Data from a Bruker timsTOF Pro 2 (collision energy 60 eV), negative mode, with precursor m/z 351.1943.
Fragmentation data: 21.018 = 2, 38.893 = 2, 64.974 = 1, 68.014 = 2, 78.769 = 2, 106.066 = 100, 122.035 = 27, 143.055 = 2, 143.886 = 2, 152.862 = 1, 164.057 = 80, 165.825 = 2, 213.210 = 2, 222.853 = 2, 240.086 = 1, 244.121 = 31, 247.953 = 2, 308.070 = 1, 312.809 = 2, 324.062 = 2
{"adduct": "[M-H]-", "neutral_mass": "352.2012", "formula": "C19H24N6O", "smiles": "Cc1ccccc1NC1(CNc2nc3c(cnn3C)c(=O)[nH]2)CCCC1"}
